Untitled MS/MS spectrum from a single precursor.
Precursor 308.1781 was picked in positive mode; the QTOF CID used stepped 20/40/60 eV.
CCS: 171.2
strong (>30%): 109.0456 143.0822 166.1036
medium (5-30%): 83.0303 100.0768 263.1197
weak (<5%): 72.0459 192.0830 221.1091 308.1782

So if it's [M+H]+, the molecule itself is 308.1781 - 1.0073 = 307.1708 Da.
19 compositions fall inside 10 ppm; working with C16H22FN3O2 (+4.0 ppm; RDBE 7).
So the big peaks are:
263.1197 C14H16FN2O2+, loss of dimethylamine or ethylamine (C2H7N)
192.0830 C11H11FNO+, loss of C5H12N2O
166.1036 C10H13FN+, loss of C6H10N2O2
143.0822 C6H11N2O2+, loss of C10H12FN
109.0456 C7H6F+, loss of C9H17N3O2; fluorobenzyl
100.0768 C5H10NO+, loss of C11H13FN2O
72.0459 C3H6NO+, loss of C13H17FN2O
The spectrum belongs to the C16H22FN3O2 compound CN(C)C(=O)CCNC(=O)N(Cc1ccccc1F)C1CC1.
